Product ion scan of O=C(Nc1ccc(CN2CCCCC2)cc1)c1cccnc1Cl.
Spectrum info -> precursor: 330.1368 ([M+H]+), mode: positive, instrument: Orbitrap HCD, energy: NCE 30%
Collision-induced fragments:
S above 30% of base peak	245.0477
M 5-30%	86.0959,107.0486,139.9894
W below 5%	117.0693
